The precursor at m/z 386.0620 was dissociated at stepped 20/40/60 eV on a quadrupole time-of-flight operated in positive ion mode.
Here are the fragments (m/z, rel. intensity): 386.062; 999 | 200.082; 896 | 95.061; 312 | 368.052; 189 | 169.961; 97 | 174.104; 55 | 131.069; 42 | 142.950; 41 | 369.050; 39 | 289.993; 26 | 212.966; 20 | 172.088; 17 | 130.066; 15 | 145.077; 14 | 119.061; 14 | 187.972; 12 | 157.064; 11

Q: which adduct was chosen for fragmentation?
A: [M+H]+
Q: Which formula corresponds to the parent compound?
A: C17H16BrN5O
Q: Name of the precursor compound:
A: N-(5-bromo-6-methylpyridin-2-yl)-6-(3,5-dimethyl-1H-pyrazol-1-yl)pyridine-3-carboxamide
Q: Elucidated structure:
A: Cc1cc(C)n(-c2ccc(C(=O)Nc3ccc(Br)c(C)n3)cn2)n1
